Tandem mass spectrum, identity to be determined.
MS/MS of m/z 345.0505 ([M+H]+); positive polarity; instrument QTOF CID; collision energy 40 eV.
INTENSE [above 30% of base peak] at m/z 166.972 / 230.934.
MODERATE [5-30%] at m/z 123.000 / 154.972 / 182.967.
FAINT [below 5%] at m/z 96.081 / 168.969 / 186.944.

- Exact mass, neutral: 344.0420
- Determine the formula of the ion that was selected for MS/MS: C14H18ClN2O2S2+
- Which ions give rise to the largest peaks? 230.934 C8H4ClO2S2+, 186.944 C7H4ClS2+, 166.972 C8H4ClS+
- State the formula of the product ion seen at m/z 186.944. C7H4ClS2+
- Which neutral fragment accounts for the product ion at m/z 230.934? C6H14N2
- Empirical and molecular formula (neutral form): C14H17ClN2O2S2
- Equivalents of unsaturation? 7
- Key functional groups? primary amine, sulfonamide, benzene ring, piperidine, thiophene, aryl chloride
- Translate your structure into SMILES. CC1CC(N)CCN1S(=O)(=O)c1cc2cc(Cl)ccc2s1
- Assigned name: 1-[(5-chloro-1-benzothiophen-2-yl)sulfonyl]-2-methylpiperidin-4-amine
